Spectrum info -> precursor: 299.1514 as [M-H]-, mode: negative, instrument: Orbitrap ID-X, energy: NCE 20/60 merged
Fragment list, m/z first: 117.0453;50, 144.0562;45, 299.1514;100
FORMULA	C16H20N4O2
SMILES	O=C(NC1CCC(CO)CC1)c1ccc(-c2cn[nH]c2)cn1
